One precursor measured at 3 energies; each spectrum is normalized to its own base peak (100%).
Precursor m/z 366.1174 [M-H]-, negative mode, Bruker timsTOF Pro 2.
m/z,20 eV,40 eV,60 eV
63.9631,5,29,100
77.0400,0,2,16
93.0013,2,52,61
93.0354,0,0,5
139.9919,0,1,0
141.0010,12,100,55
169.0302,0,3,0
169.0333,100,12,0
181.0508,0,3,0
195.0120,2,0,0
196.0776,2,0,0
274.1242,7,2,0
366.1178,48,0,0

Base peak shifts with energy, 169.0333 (C8H9O2S-) first, then 63.9631 (O2S-) at the top of the ramp.
Fragments	169.0333 C8H9O2S-; 141.0010 C6H5O2S-; 93.0013 C2H5O2S-; 77.0400 C6H5-; 63.9631 O2S-
Formula	C21H21NO3S
Smiles	CCS(=O)(=O)c1ccccc1C(=O)NC(C)c1cccc2ccccc12
Name	2-(ethanesulfonyl)-N-[1-(naphthalen-1-yl)ethyl]benzamide
